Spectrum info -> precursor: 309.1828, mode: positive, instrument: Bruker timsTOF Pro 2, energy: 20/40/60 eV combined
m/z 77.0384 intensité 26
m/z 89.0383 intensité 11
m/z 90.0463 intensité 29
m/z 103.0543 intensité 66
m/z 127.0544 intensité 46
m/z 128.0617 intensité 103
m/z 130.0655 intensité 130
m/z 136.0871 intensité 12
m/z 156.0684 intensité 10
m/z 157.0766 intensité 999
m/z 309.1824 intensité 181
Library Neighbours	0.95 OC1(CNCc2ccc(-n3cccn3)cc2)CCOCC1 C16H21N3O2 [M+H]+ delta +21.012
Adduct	[M+H]+
Candidate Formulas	C17H20N6 (+1.9 ppm), C9H24N8O2S (+4.0 ppm), C15H30Cl2N2 (-10.0 ppm); 24 CHNOPSFCl formulas within 10 ppm
Formula	C17H20N6
Precursor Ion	C17H21N6+
Smiles	Cc1nc2n(n1)CC(NCc1ccc(-n3cccn3)cc1)CC2
